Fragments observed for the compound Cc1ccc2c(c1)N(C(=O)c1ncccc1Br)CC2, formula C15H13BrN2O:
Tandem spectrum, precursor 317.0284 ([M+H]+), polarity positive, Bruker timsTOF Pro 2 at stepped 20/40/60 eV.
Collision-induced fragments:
76.019 8 C5H2N+
117.058 4 C8H7N+
132.081 12 C9H10N+
133.089 6 C9H11N+
155.945 100 C5H3BrN+
183.940 34 C6H3BrNO+
237.103 7 C15H13N2O+
317.029 21 C15H14BrN2O+
